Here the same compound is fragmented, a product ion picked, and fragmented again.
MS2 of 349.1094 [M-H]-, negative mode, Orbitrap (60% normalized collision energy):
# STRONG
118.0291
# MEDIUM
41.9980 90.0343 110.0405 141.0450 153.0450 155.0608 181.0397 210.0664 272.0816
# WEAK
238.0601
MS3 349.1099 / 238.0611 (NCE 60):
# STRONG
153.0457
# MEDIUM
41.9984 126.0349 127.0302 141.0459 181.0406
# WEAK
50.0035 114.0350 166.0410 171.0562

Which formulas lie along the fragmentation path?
C19H14FN4O2-, minus C6H6FN gives C13H8N3O2-
Q: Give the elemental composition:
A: C19H15FN4O2
Q: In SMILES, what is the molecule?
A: Cc1nnc(-c2ccc3ccn(CC(=O)Nc4ccccc4F)c3c2)o1
